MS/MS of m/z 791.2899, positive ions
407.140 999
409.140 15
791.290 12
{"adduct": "[2M+Na]+", "formula": "C21H24N2O3S", "instrument": "Bruker timsTOF Pro 2", "collision_energy": "20 eV", "ccs": "281.7"}
